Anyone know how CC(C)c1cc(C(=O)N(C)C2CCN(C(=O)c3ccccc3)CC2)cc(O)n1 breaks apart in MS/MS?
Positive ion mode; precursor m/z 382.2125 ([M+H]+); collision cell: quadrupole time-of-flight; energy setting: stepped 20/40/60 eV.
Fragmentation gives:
382.2133 100 C22H28N3O3+
105.0341 98 C7H5O+
188.1078 38 C12H14NO+
77.0392 24 C6H5+
260.1762 4 C15H22N3O+
164.0716 3 C9H10NO2+
195.1135 2 C10H15N2O2+
Collision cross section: 189.0
